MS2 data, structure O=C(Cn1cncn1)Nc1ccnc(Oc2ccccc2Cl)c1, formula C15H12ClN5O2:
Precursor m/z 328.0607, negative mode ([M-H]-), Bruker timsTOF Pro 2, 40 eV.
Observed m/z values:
mz,intensity
68.0255,17
80.0262,13
82.0411,13
108.0203,100
126.9961,14
134.0117,12
152.0281,5
176.0270,10
178.0053,4
202.0029,4
219.0342,22
245.0143,14
CCS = 179.8
